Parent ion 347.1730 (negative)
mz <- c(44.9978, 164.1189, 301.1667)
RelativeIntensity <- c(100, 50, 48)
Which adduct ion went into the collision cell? [M+HCOO]-
Which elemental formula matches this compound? C16H22N4O2
What's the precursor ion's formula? C17H23N4O4-
Structure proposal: Cc1cc(C2CCCN(C(=O)NCCc3ccco3)C2)n[nH]1
Instrument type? Orbitrap ID-X
Which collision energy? NCE 15%
